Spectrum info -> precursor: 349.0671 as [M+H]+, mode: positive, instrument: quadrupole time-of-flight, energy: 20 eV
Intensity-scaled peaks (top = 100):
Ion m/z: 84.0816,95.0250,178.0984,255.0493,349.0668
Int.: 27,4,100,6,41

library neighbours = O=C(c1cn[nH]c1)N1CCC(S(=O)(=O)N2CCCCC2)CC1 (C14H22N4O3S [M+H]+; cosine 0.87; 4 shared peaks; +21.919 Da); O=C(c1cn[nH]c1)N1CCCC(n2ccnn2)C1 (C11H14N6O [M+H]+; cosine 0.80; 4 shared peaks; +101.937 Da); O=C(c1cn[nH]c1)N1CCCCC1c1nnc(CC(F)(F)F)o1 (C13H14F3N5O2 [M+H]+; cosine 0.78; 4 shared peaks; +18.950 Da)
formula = C15H17BrN4O
fragments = 255.0493 C11H16BrN2+; 178.0984 C9H12N3O+; 95.0250 C4H3N2O+; 84.0816 C5H10N+
smiles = O=C(c1cn[nH]c1)N1CCCC(Nc2cccc(Br)c2)C1
